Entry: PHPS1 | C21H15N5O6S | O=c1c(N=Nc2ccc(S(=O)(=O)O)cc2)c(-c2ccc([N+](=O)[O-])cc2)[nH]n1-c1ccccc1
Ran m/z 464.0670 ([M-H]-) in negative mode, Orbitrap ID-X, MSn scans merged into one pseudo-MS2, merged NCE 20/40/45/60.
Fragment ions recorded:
peak 79.9572 / 27,
peak 107.0375 / 31,
peak 117.0457 / 5,
peak 155.9886 / 2,
peak 170.9994 / 100,
peak 384.1092 / 10,
peak 464.0651 / 52
